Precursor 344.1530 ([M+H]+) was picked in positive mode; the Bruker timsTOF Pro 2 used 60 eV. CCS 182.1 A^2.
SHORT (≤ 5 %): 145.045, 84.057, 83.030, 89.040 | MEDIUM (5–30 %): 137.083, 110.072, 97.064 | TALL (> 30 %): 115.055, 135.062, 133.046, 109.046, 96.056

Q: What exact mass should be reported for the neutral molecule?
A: 343.1445
Q: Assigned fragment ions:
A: 145.045 C10H6F+, 135.062 C9H8F+, 133.046 C9H6F+, 109.046 C7H6F+, 84.057 C3H6N3+
Q: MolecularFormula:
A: C17H18FN5O2
Q: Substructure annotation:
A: amide, benzene ring, aryl fluoride
Q: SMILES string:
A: Cc1nnc2n1CC(C(N)=O)N(C(=O)CC=Cc1ccc(F)cc1)C2
